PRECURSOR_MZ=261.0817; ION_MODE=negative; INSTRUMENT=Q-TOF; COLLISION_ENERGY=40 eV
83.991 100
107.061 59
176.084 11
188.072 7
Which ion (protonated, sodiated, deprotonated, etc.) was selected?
[M-H]-
Which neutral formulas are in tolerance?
C12H14N4OS (+0.6 ppm), C7H9F3N8 (-4.8 ppm), C6H17Cl2FN6 (+5.3 ppm), C7H14F4N4S (+5.5 ppm); 24 CHNOPSFCl formulas within 10 ppm
Identify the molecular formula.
C12H14N4OS
Main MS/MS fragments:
176.084 C9H10N3O-, 107.061 C6H7N2-, 83.991 C3H2NS-
Output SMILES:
CC(NC(=O)c1cc(C2CC2)[nH]n1)c1nccs1
